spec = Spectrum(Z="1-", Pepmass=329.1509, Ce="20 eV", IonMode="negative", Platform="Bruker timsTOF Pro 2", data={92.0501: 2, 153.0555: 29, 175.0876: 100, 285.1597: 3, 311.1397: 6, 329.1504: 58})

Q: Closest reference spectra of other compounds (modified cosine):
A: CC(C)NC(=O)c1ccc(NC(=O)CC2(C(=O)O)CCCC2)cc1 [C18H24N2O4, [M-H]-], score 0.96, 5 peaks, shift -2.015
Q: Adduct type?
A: [M-H]-
Q: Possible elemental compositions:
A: C9H24FN6O4P (+0.3 ppm), C18H22N2O4 (+0.7 ppm), C19H23FN2S (+4.8 ppm), C11H19FN8O3 (+5.3 ppm), C10H27ClN6O2S (-7.0 ppm); 48 CHNOPSFCl formulas within 10 ppm
Q: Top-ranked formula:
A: C18H22N2O4
Q: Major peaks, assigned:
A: 311.1397 C18H19N2O3-, 175.0876 C10H11N2O-, 153.0555 C8H9O3-
Q: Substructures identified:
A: carboxylic acid, amide, benzene ring
Q: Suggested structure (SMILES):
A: O=C(CC1(C(=O)O)CCCC1)Nc1ccc(C(=O)NC2CC2)cc1
